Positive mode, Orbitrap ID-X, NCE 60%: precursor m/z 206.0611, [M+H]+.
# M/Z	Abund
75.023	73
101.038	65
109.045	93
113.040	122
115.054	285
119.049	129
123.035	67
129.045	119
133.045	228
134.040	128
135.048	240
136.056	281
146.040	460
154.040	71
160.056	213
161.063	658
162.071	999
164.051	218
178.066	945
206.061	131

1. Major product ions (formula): 178.066 C10H9FNO+, 164.051 C9H7FNO+, 162.071 C10H9FN+, 161.063 C10H8FN+, 160.056 C10H7FN+, 146.040 C9H5FN+, 109.045 C7H6F+
2. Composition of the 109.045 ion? C7H6F+
3. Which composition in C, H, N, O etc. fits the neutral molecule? C11H8FNO2
4. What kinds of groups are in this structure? carboxylic acid, benzene ring, pyridine, aryl fluoride
5. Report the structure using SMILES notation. Cc1cc(C(=O)O)c2ccc(F)cc2n1
